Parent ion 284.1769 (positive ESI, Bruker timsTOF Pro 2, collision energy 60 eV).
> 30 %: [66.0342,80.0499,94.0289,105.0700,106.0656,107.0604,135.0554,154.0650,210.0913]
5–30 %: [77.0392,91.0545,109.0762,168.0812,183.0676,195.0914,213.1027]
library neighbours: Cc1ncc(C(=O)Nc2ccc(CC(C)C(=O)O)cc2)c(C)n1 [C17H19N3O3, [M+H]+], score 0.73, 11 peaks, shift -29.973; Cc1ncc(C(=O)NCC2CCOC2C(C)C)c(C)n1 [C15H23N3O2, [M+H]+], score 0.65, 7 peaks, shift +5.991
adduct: [M+H]+
neutral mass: 283.1685
candidate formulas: C17H21N3O (+4.1 ppm), C12H27FNO3P (-5.8 ppm), C10H18FN9 (+9.5 ppm); 14 CHNOPSFCl formulas within 10 ppm
formula: C17H21N3O
fragments: 135.0554 C7H7N2O+; 109.0762 C6H9N2+; 107.0604 C6H7N2+; 105.0700 C8H9+; 91.0545 C7H7+; 77.0392 C6H5+
groups: amide, benzene ring, pyrimidine
smiles: CCc1ccc(NC(=O)c2cnc(C)nc2C)cc1CC
